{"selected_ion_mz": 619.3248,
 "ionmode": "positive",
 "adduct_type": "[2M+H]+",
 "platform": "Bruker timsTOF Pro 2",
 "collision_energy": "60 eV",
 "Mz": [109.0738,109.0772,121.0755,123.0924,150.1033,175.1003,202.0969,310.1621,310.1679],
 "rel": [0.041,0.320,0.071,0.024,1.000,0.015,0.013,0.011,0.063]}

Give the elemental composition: C17H19N5O. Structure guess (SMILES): Cc1ccc(-c2nnc(CN3CCc4c(ncn4C)C3)o2)cc1.
